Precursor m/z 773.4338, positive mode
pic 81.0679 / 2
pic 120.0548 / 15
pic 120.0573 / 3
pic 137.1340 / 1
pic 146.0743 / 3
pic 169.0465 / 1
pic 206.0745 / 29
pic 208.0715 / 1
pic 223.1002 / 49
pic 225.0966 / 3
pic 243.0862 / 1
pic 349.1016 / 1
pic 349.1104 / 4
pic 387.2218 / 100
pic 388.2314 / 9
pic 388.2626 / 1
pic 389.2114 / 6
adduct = [2M+H]+
neutral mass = 386.2140
formula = C21H30N4OS
rdbe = 9
smiles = CSCCC(NC(=O)C1CCC2CCCCC2C1)c1nnc2ccccn12
instrument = Bruker timsTOF Pro 2
collision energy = 60 eV
ccs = 284.5
